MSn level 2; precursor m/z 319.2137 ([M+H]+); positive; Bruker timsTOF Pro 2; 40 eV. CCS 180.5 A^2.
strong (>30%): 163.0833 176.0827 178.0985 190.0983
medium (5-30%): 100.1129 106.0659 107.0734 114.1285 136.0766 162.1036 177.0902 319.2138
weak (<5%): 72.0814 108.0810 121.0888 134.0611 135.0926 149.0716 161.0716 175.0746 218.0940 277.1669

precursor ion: C17H27N4O2+
formula: C17H26N4O2
rdbe: 7
smiles: Cc1cc(C)c2c(OCC(=O)N(C(C)C)C(C)C)nn(C)c2n1
